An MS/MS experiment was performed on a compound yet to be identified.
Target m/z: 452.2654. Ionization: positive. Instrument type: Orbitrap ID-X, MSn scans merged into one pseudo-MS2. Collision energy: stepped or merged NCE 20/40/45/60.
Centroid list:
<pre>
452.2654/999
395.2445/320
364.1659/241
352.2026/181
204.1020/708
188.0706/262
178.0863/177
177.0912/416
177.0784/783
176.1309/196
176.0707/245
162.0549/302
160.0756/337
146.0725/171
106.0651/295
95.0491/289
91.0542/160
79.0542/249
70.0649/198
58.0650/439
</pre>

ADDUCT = [M+H]+
FORMULA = C25H33N5O3
GROUPS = methoxy, tertiary amine, aniline nitrogen, urea, benzene ring, piperazine
SMILES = CNC(=O)N1N=C(c2ccc(N3CCN(C)CC3)cc2)c2cc(OC)c(OC)cc2CC1C
NAME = (rac)-BAY1238097
